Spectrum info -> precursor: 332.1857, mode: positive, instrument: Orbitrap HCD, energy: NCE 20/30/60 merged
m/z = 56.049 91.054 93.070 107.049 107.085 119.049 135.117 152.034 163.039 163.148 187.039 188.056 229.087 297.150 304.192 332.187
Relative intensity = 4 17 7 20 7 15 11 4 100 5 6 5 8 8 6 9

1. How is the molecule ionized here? [M+NH4]+
2. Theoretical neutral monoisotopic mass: 314.1518
3. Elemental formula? C19H22O4
4. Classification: Lipids and lipid-like molecules > Prenol lipids > Terpene lactones
5. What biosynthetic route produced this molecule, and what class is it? Shikimates and Phenylpropanoids > Coumarins
6. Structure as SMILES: CC(C)=CC(O)CC(C)=CCOc1ccc2ccc(=O)oc2c1
7. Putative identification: Anisocoumarin h
8. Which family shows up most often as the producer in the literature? Rutaceae
